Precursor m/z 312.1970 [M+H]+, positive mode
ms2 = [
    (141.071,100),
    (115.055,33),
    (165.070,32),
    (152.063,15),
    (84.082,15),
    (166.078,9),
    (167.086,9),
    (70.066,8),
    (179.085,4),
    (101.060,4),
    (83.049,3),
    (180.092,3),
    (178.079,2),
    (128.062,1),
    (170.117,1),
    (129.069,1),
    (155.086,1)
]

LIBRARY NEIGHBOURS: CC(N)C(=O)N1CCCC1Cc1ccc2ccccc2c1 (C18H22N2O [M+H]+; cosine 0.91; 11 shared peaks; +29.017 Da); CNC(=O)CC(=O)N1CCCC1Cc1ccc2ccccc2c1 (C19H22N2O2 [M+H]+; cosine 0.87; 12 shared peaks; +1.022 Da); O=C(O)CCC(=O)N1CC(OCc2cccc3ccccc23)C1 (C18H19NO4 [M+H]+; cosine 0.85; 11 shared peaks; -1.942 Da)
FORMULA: C20H25NO2
PRECURSOR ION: C20H26NO2+
DIAGNOSTIC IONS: 70.066 = pyrrolinium (proline/pyrrolidine immonium)
NAME: 5-{2-[(naphthalen-2-yl)methyl]pyrrolidin-1-yl}pentanoic acid
SMILES: C1CC(Cc2ccc3ccccc3c2)N(CCCCC(=O)O)C1
INSTRUMENT: Bruker timsTOF Pro 2
COLLISION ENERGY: 60 eV
CCS: 168.0
